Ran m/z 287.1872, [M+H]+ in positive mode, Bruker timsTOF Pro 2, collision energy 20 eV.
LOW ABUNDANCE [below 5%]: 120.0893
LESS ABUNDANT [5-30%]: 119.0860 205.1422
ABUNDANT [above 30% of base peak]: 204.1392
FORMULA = C16H22N4O
GROUPS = tertiary amine, benzene ring, morpholine
SMILES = Cc1cccc(CN2CCOCC2c2ncnn2C)c1C
